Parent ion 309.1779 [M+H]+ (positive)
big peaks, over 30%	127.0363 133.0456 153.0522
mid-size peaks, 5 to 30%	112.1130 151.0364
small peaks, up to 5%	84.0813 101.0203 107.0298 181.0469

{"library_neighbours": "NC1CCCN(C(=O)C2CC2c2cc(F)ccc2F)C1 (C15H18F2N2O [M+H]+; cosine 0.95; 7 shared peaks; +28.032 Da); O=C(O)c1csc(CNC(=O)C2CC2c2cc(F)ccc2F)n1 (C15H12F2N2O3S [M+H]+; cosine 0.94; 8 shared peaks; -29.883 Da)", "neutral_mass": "308.1700", "formula": "C17H22F2N2O", "fragments": "153.0522 C9H7F2+, 151.0364 C9H5F2+, 127.0363 C7H5F2+", "diagnostic_ions": "84.0813 = tetrahydropyridinium (piperidine type)", "rdbe": "7", "groups": "amide, primary amine, benzene ring, piperidine, aryl fluoride", "smiles": "c1c(F)ccc(F)c1C1CC1C(=O)N1CCCC(C(C)N)C1", "name": "1-{1-[2-(2,5-difluorophenyl)cyclopropanecarbonyl]piperidin-3-yl}ethan-1-amine", "instrument": "Bruker timsTOF Pro 2", "collision_energy": "60 eV", "ccs": "174.4"}
